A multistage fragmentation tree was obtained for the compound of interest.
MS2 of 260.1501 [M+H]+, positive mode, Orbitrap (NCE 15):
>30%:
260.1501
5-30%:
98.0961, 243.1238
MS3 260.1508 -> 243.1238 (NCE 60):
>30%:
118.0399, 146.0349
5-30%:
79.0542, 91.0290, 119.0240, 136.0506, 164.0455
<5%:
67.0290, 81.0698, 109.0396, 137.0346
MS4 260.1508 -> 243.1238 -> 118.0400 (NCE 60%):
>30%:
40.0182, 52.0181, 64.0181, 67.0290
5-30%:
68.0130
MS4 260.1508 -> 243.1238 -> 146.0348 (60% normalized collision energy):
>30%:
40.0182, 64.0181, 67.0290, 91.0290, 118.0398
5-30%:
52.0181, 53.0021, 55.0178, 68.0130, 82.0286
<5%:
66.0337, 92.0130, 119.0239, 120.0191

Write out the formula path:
C13H18N5O+ -(H3N)-> C13H15N4O+ -(C7H11NO)-> C6H4N3+
C13H18N5O+ -(H3N)-> C13H15N4O+ -(C6H11N)-> C7H4N3O+
{"formula": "C13H17N5O", "smiles": "CC1NCCCC1NC(=O)c1cnc2nccn2c1"}
